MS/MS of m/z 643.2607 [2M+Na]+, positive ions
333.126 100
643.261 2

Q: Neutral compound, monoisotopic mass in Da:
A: 310.1354
Q: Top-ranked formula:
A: C13H16F2N6O
Q: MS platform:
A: Bruker timsTOF Pro 2
Q: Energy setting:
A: stepped 20/40/60 eV
Q: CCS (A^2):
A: 238.5
